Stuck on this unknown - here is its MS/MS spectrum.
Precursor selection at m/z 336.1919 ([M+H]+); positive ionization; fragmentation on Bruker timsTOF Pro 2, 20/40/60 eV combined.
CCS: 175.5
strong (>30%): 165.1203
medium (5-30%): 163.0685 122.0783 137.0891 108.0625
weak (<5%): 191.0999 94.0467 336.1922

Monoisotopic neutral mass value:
335.1843
What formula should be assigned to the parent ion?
C15H28F2N3OS+
Assign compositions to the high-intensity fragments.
165.1203 C7H15F2N2+; 163.0685 C6H9F2N2O+; 137.0891 C5H11F2N2+; 122.0783 C5H10F2N+; 108.0625 C4H8F2N+
Ion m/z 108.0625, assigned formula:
C4H8F2N+
Which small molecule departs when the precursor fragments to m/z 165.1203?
C8H13NOS
Anyone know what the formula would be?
C15H27F2N3OS
Hydrogen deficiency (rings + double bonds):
3
Functional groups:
tertiary amine; urea; thioether
In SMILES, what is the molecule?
CCSC1CCC(NC(=O)N2CCCN(CC(F)F)CC2)C1
